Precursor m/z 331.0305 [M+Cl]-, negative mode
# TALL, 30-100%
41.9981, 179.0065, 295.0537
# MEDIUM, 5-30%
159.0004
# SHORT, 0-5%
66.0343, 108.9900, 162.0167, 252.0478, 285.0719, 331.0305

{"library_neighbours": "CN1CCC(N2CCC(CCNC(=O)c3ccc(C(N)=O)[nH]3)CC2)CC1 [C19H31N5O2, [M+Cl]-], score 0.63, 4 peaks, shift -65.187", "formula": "C10H11F3N2O5", "name": "Trifluridine", "smiles": "O=c1[nH]c(=O)n(C2CC(O)C(CO)O2)cc1C(F)(F)F", "instrument": "Orbitrap ID-X", "collision_energy": "merged NCE 15/20/60"}
